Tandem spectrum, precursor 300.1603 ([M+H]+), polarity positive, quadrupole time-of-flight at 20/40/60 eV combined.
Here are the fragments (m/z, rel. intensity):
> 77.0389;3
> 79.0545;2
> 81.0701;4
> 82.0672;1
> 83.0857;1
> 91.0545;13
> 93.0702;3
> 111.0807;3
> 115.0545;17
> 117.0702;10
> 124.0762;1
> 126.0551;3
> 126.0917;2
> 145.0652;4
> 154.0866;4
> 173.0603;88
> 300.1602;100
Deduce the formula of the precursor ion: C18H22NO3+. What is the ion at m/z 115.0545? C9H7+. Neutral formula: C18H21NO3. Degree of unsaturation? 9. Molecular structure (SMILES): Cc1cc2occ(C(=O)N3CCC4(CCOC4)C3)c2cc1C.
